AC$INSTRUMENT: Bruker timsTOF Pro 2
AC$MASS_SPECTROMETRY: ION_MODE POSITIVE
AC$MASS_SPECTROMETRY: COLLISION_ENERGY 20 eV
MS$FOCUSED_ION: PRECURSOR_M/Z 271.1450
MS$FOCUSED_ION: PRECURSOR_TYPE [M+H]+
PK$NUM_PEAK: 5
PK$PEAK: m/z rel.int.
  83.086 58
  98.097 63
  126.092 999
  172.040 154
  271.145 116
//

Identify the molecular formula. C16H18N2O2. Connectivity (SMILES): O=C(Oc1cccc2cccnc12)N1CCCCCC1.
